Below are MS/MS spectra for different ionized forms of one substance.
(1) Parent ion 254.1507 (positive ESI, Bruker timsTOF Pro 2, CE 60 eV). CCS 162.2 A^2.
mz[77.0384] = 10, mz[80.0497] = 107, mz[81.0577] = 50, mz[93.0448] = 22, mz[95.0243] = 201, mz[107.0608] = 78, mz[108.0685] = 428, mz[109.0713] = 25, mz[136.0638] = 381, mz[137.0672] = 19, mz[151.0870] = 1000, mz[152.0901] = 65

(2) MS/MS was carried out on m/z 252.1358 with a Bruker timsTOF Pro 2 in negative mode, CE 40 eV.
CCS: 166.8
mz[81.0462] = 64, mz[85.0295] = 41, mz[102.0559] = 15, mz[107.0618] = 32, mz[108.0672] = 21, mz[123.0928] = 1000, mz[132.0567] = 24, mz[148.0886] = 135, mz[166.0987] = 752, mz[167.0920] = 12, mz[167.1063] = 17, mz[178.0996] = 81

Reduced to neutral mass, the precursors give 253.1434 from 254.1507 as [M+H]+; 253.1431 from 252.1358 as [M-H]-.
Neutral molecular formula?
C12H19N3O3
Determine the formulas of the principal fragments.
from the [M+H]+ precursor, 151.0870 C8H11N2O+, 136.0638 C7H8N2O+, 108.0685 C6H8N2+, 107.0608 C6H7N2+, 95.0243 C4H3N2O+
Deduced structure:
CC(CNC(=O)c1cc(C(C)(C)C)n[nH]1)C(=O)O
Record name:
3-[(3-tert-butyl-1H-pyrazol-5-yl)formamido]-2-methylpropanoic acid
